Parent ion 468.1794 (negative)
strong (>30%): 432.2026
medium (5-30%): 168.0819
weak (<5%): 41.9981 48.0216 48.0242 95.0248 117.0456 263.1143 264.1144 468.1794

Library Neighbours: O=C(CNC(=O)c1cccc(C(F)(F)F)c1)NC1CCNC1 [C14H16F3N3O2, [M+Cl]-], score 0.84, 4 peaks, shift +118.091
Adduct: [M+Cl]-
Candidate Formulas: C14H33FN5O7P (-0.4 ppm), C24H27N5O3 (-3.2 ppm), C16H29ClFN9O2 (-3.9 ppm); 55 CHNOPSFCl formulas within 5 ppm
Formula: C24H27N5O3
Precursor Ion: C24H27ClN5O3-
Neutral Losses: ClH (hydrogen chloride) to 432.2026
Class: Pyrimidines and pyrimidine derivatives
Groups: amide, aniline nitrogen, benzene ring, pyrimidine
Smiles: O=C(CCCCCCNC(=O)c1cnc(N(c2ccccc2)c2ccccc2)nc1)NO
Instrument: Orbitrap ID-X
Collision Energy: merged NCE 15/20/60
